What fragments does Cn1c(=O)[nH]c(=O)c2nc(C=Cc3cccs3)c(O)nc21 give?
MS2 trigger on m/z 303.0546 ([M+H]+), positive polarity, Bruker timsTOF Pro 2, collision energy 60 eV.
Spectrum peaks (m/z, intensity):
136.0225 (100), 121.0113 (55), 216.0235 (35), 109.0114 (28), 148.0224 (24), 146.0067 (19), 161.0176 (15), 104.0499 (14)
Ion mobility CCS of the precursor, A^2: 163.3
